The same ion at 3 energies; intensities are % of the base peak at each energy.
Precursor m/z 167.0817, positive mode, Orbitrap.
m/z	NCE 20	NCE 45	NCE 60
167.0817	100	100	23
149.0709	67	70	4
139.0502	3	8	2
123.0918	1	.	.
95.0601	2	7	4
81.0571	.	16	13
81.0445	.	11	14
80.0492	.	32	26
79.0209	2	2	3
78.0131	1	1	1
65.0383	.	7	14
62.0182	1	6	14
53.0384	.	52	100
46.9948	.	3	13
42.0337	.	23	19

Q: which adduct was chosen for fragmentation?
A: [M+H]+
Q: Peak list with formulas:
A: 149.0709 C8H9N2O+, 81.0445 C4H5N2+
Q: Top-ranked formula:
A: C8H10N2O2
Q: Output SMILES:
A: Cn1nc(C(=O)O)cc1C1CC1
